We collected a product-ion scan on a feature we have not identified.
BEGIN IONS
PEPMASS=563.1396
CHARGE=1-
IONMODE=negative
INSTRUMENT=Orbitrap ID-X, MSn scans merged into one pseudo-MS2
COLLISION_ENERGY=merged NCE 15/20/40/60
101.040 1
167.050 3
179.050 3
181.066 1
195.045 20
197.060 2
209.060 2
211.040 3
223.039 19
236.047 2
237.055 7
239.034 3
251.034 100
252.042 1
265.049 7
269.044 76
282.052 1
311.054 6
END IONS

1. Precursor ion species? [M-H]-
2. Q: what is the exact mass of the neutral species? 564.1479
3. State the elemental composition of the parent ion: C26H27O14-
4. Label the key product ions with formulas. 269.044 C15H9O5-, 265.049 C16H9O4-, 251.034 C15H7O4-, 223.039 C14H7O3-, 195.045 C13H7O2-
5. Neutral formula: C26H28O14
6. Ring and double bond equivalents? 13
7. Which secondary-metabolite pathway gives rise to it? Polyketides; Polycyclic aromatic polyketides
8. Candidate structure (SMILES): O=C1c2ccccc2C(=O)c2c1cc(OC1OC(COC3OCC(O)C(O)C3O)C(O)C(O)C1O)c(CO)c2O
9. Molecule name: Lucidin-3-O-primveroside
